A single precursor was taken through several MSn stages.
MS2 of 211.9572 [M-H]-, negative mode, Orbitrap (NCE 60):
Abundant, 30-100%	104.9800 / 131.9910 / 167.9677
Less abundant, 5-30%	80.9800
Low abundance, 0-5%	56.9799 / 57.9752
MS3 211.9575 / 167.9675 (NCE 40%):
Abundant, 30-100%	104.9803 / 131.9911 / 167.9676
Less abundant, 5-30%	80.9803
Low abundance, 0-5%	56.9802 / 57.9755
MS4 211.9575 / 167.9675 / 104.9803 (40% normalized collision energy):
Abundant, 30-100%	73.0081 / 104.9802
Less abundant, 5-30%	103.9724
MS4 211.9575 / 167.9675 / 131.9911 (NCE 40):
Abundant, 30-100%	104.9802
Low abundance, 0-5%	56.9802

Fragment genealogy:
C8H3ClNO2S-, minus CO2 gives C7H3ClNS-, minus ClH gives C7H2NS-
Q: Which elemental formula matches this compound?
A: C8H4ClNO2S
Q: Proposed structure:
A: O=C(O)c1csc2ncc(Cl)cc12
